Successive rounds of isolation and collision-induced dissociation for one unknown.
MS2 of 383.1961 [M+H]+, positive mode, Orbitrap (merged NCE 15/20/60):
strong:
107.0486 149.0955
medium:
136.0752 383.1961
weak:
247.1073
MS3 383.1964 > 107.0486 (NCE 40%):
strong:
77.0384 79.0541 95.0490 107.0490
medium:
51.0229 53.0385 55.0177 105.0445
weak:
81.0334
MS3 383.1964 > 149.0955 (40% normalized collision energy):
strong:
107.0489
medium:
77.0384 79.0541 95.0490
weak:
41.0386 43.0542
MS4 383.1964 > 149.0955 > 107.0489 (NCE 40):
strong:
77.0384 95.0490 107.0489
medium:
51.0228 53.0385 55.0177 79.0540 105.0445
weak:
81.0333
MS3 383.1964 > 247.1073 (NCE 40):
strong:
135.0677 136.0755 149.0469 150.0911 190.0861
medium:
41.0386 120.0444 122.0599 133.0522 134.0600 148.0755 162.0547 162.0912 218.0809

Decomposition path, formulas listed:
C22H27N2O4+ -(C15H20N2O3)-> C7H7O+
C22H27N2O4+ -(C12H14N2O3)-> C10H13O+ -(C3H6)-> C7H7O+
C22H27N2O4+ -(C9H12O)-> C13H15N2O3+
formula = C22H26N2O4
smiles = O=C(NCc1ccc(OCCC)cc1)C1CC(=O)N(c2ccc(OC)cc2)C1
